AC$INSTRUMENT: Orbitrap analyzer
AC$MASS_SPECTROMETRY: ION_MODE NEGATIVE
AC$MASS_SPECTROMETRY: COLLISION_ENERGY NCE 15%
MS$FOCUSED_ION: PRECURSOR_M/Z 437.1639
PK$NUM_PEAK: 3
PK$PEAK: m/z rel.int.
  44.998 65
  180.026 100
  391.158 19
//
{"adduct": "[M+HCOO]-", "neutral_mass": "392.1660", "formula": "C19H22F2N4O3", "fragments": "391.158 C19H21F2N4O3-", "rdbe": "10", "groups": "amide, urea, benzene ring, piperazine, aryl fluoride", "smiles": "c1cc(-c2cc(CNC(=O)N3CCN(C(=O)C(C)C)CC3)no2)c(F)cc1F"}
